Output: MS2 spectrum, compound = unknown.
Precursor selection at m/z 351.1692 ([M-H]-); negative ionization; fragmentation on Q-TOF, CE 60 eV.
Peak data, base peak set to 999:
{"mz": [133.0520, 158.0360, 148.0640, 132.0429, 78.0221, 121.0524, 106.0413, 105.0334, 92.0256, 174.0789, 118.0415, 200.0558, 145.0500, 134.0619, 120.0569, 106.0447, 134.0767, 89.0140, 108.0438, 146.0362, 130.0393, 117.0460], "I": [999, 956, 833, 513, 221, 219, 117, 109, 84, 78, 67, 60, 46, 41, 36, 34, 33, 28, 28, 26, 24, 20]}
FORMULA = C17H20N8O
RDBE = 12
SMILES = Cn1nccc1C1C(Nc2ccc3nnc(C)n3n2)CC(=O)N1C1CC1
